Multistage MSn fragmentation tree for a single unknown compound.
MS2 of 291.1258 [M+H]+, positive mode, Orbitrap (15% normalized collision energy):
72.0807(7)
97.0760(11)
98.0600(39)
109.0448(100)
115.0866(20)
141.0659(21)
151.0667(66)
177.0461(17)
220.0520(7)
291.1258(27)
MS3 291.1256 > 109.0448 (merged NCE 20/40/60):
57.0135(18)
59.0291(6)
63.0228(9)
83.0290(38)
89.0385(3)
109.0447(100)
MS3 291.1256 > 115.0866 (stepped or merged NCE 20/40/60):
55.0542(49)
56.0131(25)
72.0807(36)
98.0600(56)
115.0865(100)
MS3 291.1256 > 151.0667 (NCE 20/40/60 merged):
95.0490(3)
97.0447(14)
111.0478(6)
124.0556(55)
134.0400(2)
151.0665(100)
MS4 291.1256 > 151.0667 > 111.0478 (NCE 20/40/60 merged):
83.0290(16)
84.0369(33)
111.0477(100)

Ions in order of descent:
C14H16FN4O2+ -(C7H10N4O2)-> C7H6F+
C14H16FN4O2+ -(C9H5FN2O)-> C5H11N2O+
C14H16FN4O2+ -(C6H8N2O2)-> C8H8FN2+ -(C2H2N)-> C6H6FN+
- Anyone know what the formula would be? C14H15FN4O2
- Proposed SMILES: n1oc(NC(=O)N2CCCC2)nc1Cc1ccc(F)cc1
